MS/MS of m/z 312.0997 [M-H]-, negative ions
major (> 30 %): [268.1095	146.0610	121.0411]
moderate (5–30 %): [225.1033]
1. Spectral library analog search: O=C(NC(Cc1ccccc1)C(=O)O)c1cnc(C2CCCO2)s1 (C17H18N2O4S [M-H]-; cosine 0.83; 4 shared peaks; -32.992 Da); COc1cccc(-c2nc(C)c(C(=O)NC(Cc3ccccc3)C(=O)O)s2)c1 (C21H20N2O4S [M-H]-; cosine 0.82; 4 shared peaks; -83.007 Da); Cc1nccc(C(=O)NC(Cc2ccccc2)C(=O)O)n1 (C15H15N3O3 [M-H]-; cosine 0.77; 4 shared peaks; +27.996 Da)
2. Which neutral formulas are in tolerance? C16H15N3O4 (+2.3 ppm), C14H20NO5P (-3.0 ppm), C10H20ClN3O6 (+9.3 ppm); 45 CHNOPSFCl formulas within 10 ppm
3. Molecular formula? C16H15N3O4
4. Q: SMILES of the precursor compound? NC(=O)C(Cc1ccccc1)NC(=O)c1cccc(C(=O)O)n1
5. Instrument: Bruker timsTOF Pro 2
6. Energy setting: stepped 20/40/60 eV
7. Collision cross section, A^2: 172.9
